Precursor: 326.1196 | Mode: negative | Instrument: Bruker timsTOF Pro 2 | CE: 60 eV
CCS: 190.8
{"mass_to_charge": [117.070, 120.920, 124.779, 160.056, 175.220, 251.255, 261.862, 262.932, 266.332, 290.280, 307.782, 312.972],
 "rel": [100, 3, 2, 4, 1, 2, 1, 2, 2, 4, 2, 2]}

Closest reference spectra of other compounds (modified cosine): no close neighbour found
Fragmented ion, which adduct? [M-H]-
Formulas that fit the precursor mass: C12H26NO5PS (-0.2 ppm), C19H18FNO3 (-0.6 ppm), C15H17N7S (+0.8 ppm), C7H18F5N7S (+1.3 ppm), C11H25N3O4S2 (-5.4 ppm); 46 CHNOPSFCl formulas within 10 ppm
Molecular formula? C19H18FNO3
Q: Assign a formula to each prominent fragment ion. 160.056 C10H7FN-; 117.070 C9H9-
Which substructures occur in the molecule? carboxylic acid, amide, benzene ring, pyrrolidine, aryl fluoride
Any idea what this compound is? rac-(3R,4R)-1-[2-(4-fluorophenyl)acetyl]-4-phenylpyrrolidine-3-carboxylic acid
2D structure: O=C(O)C1CN(C(=O)Cc2ccc(F)cc2)CC1c1ccccc1
